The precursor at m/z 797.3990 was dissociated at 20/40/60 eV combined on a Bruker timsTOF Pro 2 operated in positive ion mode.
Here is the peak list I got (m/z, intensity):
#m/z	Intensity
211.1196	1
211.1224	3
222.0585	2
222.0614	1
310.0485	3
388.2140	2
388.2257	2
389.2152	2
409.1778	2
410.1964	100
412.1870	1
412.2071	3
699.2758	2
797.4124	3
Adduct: [2M+Na]+
Formula: C23H25N5O
Smiles: Cc1c(NC(=O)N2CCCN3c4ccccc4CC3C2)cnn1-c1ccccc1
Name: N-(5-methyl-1-phenyl-1H-pyrazol-4-yl)-1H,2H,3H,4H,5H,11H,11aH-[1,4]diazepino[1,2-a]indole-2-carboxamide
